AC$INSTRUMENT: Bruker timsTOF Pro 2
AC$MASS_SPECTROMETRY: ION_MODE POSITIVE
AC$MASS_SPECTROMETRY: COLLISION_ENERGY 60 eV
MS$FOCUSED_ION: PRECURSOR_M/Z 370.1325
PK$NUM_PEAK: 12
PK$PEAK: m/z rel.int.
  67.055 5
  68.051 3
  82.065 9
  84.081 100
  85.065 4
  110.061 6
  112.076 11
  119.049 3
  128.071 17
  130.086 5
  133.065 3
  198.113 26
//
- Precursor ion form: [M+H]+
- Deduce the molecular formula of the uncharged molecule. C17H23NO6S
- Tentative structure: CC1(C(=O)O)CCN(C(=O)CCCOc2ccc(S(C)(=O)=O)cc2)C1
